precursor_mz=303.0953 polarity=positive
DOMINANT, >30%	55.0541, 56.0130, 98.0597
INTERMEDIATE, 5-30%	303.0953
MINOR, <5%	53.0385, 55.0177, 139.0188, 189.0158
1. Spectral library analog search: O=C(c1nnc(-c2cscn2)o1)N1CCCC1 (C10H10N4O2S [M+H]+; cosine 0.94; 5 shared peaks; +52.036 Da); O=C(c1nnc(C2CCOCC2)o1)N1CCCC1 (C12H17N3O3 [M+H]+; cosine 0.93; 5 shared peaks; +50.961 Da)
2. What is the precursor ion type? [M+H]+
3. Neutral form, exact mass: 302.0878
4. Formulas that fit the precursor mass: C9H19ClN2O7 (-0.2 ppm), C13H13F3N2O3 (+0.7 ppm), C8H19FN4O3S2 (-0.8 ppm), C11H24ClO3PS (+2.6 ppm), C8H17ClF2N6S (-3.9 ppm); 29 CHNOPSFCl formulas within 5 ppm
5. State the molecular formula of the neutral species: C13H13F3N2O3
6. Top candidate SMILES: c12ccccc1OC(NC(=O)N1CCCC1)(C(F)(F)F)O2
7. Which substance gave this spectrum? N-[2-(trifluoromethyl)-1,3-benzodioxol-2-yl]pyrrolidine-1-carboxamide
8. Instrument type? Orbitrap ID-X, MSn scans merged into one pseudo-MS2
9. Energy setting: NCE 15/20/40/60 merged
